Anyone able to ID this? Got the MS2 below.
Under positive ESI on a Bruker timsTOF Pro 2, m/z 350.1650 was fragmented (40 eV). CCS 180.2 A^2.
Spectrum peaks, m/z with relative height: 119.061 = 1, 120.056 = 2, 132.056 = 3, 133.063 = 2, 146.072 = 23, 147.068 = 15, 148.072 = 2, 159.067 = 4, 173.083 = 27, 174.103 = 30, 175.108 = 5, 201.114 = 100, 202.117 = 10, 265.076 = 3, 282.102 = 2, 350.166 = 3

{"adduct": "[M+H]+", "precursor_ion": "C16H24N5O2S+", "fragments": "201.114 C11H13N4+, 174.103 C10H12N3+, 173.083 C9H9N4+", "formula": "C16H23N5O2S", "smiles": "O=S(=O)(NC1CCCC1)C1CCCN(c2nccn3cncc23)C1"}
